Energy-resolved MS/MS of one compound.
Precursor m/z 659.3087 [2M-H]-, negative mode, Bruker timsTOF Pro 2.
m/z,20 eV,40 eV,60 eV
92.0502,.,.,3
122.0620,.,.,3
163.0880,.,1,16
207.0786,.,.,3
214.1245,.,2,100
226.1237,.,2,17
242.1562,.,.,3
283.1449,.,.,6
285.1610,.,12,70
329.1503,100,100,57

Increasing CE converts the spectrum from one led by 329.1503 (C18H21N2O4-) to one led by 214.1245 (C14H16NO-).
1. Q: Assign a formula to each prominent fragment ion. 329.1503 C18H21N2O4-; 285.1610 C17H21N2O2-; 226.1237 C15H16NO-; 214.1245 C14H16NO-; 163.0880 C9H11N2O-
2. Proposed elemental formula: C18H22N2O4
3. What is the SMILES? CC(NC(=O)c1ccc(NC(=O)CC2=CCCCC2)cc1)C(=O)O
